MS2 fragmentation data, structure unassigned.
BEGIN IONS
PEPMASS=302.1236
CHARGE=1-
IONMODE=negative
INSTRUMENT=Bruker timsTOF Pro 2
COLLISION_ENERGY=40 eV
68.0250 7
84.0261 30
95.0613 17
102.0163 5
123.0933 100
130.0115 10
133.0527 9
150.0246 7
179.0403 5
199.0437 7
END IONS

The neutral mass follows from [M-H]- as 302.1236 + 1.0073 = 303.1309 Da.
The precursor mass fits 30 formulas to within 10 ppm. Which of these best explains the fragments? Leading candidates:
C12H16F3N5O +0.6 ppm, 100%
C14H20ClF2N3 -1.7 ppm, 100%
C9H17F4N5O2 -3.2 ppm, 92%
C15H15F2N5 +4.4 ppm, 94%
Fragment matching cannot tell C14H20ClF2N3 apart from C12H16F3N5O; the correct formula is C12H16F3N5O (+0.6 ppm, RDBE 6).
Identify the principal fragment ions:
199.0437 C7H5F2N4O-, loss of C5H10FN
130.0115 C5H2F2NO-, loss of C7H13FN4
102.0163 C4H2F2N-, loss of C8H13FN4O
68.0250 C2H2N3-, loss of C10H13F3N2O
Annotated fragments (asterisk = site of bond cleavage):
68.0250 *c1cnnn1*
Pretty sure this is rac-1-(piperidin-4-yl)-N-[(1R,2R)-2-(trifluoromethyl)cyclopropyl]-1H-1,2,3-triazole-5-carboxamide, C12H16F3N5O, SMILES FC(F)(F)C1CC1NC(=O)c1cnnn1C1CCNCC1.
